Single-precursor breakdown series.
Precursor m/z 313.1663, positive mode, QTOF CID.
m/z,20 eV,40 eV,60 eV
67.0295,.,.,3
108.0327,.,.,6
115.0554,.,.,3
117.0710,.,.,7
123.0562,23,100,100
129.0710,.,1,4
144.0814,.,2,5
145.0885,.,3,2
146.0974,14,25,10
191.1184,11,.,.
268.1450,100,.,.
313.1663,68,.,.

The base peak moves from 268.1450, C16H18N3O+, at the lowest energy to 123.0562, C6H7N2O+, at the highest.
- So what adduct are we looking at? [M+H]+
- Major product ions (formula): 268.1450 C16H18N3O+, 191.1184 C11H15N2O+, 146.0974 C10H12N+, 123.0562 C6H7N2O+
- Write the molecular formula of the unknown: C17H20N4O2
- Any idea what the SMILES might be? CCc1cc(C(=O)N2CCC(C(N)=O)(c3ccccc3)C2)[nH]n1
